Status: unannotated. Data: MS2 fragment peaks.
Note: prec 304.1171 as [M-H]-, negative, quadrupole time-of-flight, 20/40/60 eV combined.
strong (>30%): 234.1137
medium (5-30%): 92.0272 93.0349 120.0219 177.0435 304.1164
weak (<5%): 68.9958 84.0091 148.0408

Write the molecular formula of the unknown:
C14H18F3NO3
Write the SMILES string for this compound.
CC(C)(C)Oc1ccc(C(=O)NCC(O)C(F)(F)F)cc1
